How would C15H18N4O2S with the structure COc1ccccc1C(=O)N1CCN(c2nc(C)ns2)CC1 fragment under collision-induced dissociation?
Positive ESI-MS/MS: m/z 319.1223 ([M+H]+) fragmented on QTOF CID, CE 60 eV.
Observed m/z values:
77.039 100 C6H5+
135.045 66 C8H7O2+
92.026 35
79.054 9 C6H7+
120.021 8
105.034 6 C7H5O+
160.076 4 C10H10NO+
91.055 2 C7H7+
Ion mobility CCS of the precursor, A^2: 174.9
